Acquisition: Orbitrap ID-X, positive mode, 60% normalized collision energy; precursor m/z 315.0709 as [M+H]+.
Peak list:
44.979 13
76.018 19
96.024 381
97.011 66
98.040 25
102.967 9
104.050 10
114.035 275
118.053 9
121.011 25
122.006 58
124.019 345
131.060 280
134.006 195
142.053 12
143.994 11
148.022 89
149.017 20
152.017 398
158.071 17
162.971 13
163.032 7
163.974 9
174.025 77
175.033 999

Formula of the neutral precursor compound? C15H11FN4OS. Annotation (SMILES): O=C(NCc1nccnc1-c1ccsc1)c1cncc(F)c1.
